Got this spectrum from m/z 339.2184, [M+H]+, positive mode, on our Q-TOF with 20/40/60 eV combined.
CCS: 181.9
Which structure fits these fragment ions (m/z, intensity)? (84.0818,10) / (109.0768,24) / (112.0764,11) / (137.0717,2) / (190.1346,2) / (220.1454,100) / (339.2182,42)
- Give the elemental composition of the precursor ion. C20H27N4O+
- Loss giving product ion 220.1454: C8H9N
- what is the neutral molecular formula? C20H26N4O
- Substructure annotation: amide; aniline nitrogen; benzene ring; pyrrolidine; pyrazole
- Which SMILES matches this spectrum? Cc1n[nH]c(C)c1CC(=O)N1CCCC1CN1CCc2ccccc21
